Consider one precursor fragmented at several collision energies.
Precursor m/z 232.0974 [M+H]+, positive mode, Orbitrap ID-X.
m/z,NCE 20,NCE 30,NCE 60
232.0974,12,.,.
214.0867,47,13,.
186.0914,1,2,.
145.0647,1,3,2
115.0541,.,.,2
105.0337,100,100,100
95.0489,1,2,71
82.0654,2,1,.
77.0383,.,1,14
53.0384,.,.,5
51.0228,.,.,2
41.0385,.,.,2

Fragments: 214.0867 C13H12NO2+; 105.0337 C7H5O+; 95.0489 C6H7O+; 77.0383 C6H5+
Formula: C13H13NO3
Smiles: O=C(c1ccccc1)N1CC2CC1(C(=O)O)C2
